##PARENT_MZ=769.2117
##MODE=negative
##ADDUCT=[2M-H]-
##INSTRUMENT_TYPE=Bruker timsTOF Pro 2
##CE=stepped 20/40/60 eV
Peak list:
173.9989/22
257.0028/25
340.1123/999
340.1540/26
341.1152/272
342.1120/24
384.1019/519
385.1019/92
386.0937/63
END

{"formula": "C19H19N3O4S", "fragments": "340.1123 C18H18N3O2S-", "groups": "carboxylic acid; amide; benzene ring; thiophene; pyrazole", "smiles": "Cc1cc(C(=O)Nc2ccc3sc(C(=O)O)cc3c2)n(C2CCOCC2)n1"}
